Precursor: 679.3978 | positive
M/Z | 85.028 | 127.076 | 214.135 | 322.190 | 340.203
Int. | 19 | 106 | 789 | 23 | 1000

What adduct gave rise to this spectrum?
[2M+H]+
What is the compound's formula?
C20H25N3O2
Precursor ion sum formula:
C40H51N6O4+
Key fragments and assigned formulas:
340.203 C20H26N3O2+, 214.135 C13H16N3+, 127.076 C7H11O2+
Identity:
N-(3-{5H,6H,7H,8H-imidazo[1,2-a]pyridin-2-yl}phenyl)-3-(oxolan-2-yl)propanamide
Suggested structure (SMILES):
O=C(CCC1CCCO1)Nc1cccc(-c2cn3c(n2)CCCC3)c1
Instrument:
Bruker timsTOF Pro 2
Which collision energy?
60 eV
Collision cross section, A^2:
261.2
